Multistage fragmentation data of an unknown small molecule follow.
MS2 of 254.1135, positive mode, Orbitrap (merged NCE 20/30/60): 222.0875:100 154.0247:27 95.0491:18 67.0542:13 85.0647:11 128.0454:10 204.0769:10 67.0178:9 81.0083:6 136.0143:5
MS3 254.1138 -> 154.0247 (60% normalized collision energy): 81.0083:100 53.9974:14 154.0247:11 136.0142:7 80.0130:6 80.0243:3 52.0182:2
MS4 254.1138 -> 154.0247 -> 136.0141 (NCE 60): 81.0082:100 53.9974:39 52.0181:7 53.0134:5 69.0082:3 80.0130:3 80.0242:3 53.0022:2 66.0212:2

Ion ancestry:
C11H16N3O4+ -(C6H12O)-> C5H4N3O3+ -(H2O)-> C5H2N3O2+
ADDUCT: [M+H]+
FORMULA: C11H15N3O4
SMILES: COC1(CC(=O)Nc2cc(C(=O)O)[nH]n2)CCC1
